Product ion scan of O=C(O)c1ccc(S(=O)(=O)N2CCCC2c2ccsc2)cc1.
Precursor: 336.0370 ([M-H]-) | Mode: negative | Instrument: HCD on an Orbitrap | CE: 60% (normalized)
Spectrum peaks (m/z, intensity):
139.9931:999 64.9697:913 63.9619:522 82.9955:288 123.0268:202 216.0151:108 141.0008:93 156.0117:55 122.0189:47 91.0185:47 152.0532:47 92.0500:32
